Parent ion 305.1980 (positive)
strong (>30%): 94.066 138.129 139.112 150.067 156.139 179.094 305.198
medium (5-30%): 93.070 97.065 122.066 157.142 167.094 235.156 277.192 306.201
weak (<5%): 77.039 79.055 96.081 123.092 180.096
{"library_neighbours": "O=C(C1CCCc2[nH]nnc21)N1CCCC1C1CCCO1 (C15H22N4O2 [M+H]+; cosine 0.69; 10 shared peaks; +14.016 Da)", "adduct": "[M+H]+", "formula": "C16H24N4O2", "fragments": "179.094 C8H11N4O+; 156.139 C9H18NO+; 138.129 C9H16N+", "smiles": "CC1(C)CN(C(=O)C2CCCc3[nH]nnc32)C1C1CCCO1", "name": "4-[3,3-dimethyl-2-(oxolan-2-yl)azetidine-1-carbonyl]-4,5,6,7-tetrahydro-1H-1,2,3-benzotriazole", "instrument": "Bruker timsTOF Pro 2", "collision_energy": "20/40/60 eV combined", "ccs": "171.9"}
